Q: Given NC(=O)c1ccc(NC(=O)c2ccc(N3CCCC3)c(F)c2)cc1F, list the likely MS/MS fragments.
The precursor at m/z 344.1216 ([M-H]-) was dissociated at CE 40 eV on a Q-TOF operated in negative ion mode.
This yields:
s (>30%): 159.020 [C8H3N2O2-], 179.026 [C8H4FN2O2-], 344.123 [C18H16F2N3O2-]. m (5-30%): 136.020 [C7H3FNO-], 144.081 [C10H10N-], 164.087 [C10H11FN-], 301.117 [C17H15F2N2O-], 302.074 [C15H10F2N3O2-].
Ion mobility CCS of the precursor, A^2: 186.2
